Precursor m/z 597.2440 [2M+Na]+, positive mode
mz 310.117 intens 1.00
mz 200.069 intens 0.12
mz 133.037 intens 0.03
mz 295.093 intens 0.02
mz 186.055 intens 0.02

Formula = C15H17N3O3
Fragments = 310.117 C15H17N3NaO3+; 200.069 C10H11NNaO2+
Rdbe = 9
Smiles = O=C(CCn1nc(C)ccc1=O)Nc1ccccc1OC
Instrument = Bruker timsTOF Pro 2
Collision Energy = 60 eV
Ccs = 236.4
